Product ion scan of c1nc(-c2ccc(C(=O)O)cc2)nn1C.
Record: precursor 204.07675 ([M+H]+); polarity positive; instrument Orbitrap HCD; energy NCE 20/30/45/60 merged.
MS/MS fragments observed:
57.04462:9 90.03353:5 95.04894:5 104.04931:24 158.07127:13 160.08688:17 176.08183:31 204.07665:100
